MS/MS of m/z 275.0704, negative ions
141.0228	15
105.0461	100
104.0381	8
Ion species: [M-H]-. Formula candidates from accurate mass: C13H13ClN4O (-0.4 ppm), C8H13ClF4N4 (+4.3 ppm), C7H17FN2O6S (-5.3 ppm), C13H15F3OS (-6.9 ppm), C7H15ClF2N4O3 (-8.7 ppm); 41 CHNOPSFCl formulas within 10 ppm. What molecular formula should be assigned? C13H13ClN4O. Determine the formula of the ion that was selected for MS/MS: C13H12ClN4O-. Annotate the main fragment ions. 141.0228 C6H6ClN2-, 105.0461 C6H5N2-, 104.0381 C6H4N2-. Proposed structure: Cc1nccc(NC(=O)NCc2ccncc2)c1Cl. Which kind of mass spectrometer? Bruker timsTOF Pro 2. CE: 60 eV. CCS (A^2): 164.6.
